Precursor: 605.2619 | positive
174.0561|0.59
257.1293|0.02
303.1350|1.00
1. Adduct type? [2M+H]+
2. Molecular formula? C16H18N2O4
3. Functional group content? carboxylic acid; amide; lactam; benzene ring; pyrrolidine
4. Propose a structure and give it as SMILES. CC1(C(=O)O)CCN(C(=O)c2ccc3c(c2)CCC(=O)N3)C1
5. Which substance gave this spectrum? 3-methyl-1-(2-oxo-1,2,3,4-tetrahydroquinoline-6-carbonyl)pyrrolidine-3-carboxylic acid
6. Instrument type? Bruker timsTOF Pro 2
7. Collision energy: stepped 20/40/60 eV
8. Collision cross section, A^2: 227.1
